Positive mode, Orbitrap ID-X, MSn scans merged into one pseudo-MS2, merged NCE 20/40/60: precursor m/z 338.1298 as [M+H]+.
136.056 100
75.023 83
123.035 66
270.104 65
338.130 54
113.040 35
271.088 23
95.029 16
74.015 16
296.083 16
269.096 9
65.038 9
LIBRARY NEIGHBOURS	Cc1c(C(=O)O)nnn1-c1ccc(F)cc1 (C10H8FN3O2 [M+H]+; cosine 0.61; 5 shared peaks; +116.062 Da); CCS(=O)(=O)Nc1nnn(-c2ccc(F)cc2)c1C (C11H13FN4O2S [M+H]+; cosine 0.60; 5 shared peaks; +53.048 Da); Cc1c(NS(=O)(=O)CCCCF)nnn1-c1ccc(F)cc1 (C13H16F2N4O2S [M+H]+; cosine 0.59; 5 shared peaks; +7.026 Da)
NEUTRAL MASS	337.1227
FORMULA	C19H16FN3O2
PRECURSOR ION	C19H17FN3O2+
GROUPS	amide; benzene ring; pyrimidine; aryl fluoride
SMILES	Cc1nc2ccc(NC(=O)C3CC3)cc2c(=O)n1-c1ccc(F)cc1
